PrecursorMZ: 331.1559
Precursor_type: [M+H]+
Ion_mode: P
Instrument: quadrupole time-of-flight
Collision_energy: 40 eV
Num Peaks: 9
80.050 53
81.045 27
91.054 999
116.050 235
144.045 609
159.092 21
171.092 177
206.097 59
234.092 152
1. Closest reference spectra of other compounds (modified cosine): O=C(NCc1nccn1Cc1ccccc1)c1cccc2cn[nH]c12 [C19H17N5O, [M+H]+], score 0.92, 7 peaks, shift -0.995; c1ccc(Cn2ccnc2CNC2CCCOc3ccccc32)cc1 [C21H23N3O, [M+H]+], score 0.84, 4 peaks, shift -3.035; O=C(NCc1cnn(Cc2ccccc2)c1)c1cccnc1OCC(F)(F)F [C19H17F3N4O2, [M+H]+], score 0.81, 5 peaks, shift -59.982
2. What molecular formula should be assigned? C20H18N4O
3. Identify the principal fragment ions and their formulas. 144.045 C9H6NO+, 116.050 C8H6N+, 91.054 C7H7+
4. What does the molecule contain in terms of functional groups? amide; benzene ring; indole; imidazole
5. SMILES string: O=C(NCc1nccn1Cc1ccccc1)c1cccc2cc[nH]c12
